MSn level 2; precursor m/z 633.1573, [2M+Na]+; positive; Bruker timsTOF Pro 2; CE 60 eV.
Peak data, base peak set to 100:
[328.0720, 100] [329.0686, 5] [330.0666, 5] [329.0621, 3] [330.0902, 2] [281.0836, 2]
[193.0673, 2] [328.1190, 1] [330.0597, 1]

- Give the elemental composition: C14H15N3O3S
